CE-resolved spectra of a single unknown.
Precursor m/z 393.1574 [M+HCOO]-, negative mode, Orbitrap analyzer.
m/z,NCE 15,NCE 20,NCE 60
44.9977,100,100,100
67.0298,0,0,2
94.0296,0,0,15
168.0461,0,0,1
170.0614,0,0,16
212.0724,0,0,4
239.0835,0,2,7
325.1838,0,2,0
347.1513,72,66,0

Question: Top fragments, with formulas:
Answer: 347.1513 C20H19N4O2-, 170.0614 C11H8NO-, 94.0296 C5H4NO-
Question: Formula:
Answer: C20H20N4O2
Question: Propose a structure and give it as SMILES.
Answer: C1C(Cn2cccn2)CC1NC(=O)c1ccc(Oc2cccnc2)cc1
